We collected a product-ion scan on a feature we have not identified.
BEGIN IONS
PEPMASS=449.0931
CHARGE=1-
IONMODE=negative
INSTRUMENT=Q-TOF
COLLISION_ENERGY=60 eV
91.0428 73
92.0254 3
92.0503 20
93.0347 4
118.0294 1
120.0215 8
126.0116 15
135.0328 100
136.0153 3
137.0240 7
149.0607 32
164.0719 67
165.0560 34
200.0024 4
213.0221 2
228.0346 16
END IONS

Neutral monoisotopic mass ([M-H]-): 449.0931 + 1.0073 = 450.1004 Da
Formula: C21H23ClN2O5S, -2.8 ppm, RDBE 11 (one of 359 candidates at 10 ppm).
Which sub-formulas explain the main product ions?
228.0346 C9H10NO4S-, loss of C12H12ClNO
200.0024 C7H6NO4S-, loss of C14H16ClNO
149.0607 C9H9O2-, loss of C12H13ClN2O3S
126.0116 C6H5ClN-, loss of C15H17NO5S
93.0347 C6H5O-, loss of C15H17ClN2O4S
92.0503 C6H6N-, loss of C15H16ClNO5S
91.0428 C6H5N-, loss of C15H17ClNO5S
Identified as ethyl 4-({4-[(4-chlorophenyl)carbamoyl]piperidin-1-yl}sulfonyl)benzoate (C21H23ClN2O5S); SMILES: CCOC(=O)c1ccc(S(=O)(=O)N2CCC(C(=O)Nc3ccc(Cl)cc3)CC2)cc1
